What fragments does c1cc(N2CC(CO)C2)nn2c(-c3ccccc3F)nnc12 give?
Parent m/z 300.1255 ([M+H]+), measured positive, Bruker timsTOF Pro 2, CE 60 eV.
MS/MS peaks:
large	102.035 / 122.041 / 215.073 / 242.084 / 140.050 / 213.058 / 136.044
medium	119.061 / 93.045 / 186.059 / 90.035 / 117.045 / 195.068 / 137.051 / 108.038 / 187.057
